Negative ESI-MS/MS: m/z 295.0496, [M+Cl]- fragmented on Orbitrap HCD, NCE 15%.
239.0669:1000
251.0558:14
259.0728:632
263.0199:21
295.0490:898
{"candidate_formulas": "C10H13FN2O5 (-2.5 ppm), C10H19ClF2OS (-4.3 ppm), C9H16F3O3P (+4.9 ppm); 14 CHNOPSFCl formulas within 5 ppm", "formula": "C10H13FN2O5", "class": "Pyrimidine 2-deoxyribonucleosides", "smiles": "CC1(F)C(O)C(CO)OC1n1ccc(=O)[nH]c1=O"}
